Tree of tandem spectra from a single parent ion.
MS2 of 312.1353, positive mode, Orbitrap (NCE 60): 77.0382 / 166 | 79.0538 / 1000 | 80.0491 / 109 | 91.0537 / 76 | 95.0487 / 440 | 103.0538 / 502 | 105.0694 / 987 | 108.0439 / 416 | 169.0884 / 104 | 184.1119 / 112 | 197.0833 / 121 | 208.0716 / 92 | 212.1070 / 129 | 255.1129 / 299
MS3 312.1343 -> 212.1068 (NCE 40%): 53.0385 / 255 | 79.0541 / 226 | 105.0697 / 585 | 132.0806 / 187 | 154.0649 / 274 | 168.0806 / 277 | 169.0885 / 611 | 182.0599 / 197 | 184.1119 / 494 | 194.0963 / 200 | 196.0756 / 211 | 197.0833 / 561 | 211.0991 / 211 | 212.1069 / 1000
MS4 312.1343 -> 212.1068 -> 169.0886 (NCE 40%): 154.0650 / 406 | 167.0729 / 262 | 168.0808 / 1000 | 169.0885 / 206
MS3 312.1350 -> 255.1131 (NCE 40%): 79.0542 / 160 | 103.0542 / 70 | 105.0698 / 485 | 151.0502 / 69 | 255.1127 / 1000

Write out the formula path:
C17H18N3O3+ -(C3H4N2O2)-> C14H14NO+ -(C2H3O)-> C12H11N+
C17H18N3O3+ -(C2H3NO)-> C15H15N2O2+
Adduct: [M+H]+
Formula: C17H17N3O3
Smiles: Cc1ccc(C)c(Oc2ccc(CN3C(=O)CNC3=O)cn2)c1
